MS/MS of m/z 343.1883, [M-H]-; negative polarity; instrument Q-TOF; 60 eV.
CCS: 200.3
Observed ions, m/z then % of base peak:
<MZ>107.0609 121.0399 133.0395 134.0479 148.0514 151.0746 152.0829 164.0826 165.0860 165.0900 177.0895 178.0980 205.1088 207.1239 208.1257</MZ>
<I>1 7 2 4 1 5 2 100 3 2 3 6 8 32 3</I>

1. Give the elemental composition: C17H24N6O2
2. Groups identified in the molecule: amide; phenol; aniline nitrogen; pyrrolidine; pyrazole; pyrimidine
3. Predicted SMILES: Cc1cc(C)n(CC(=O)N2CCC(c3cc(O)nc(N(C)C)n3)C2)n1
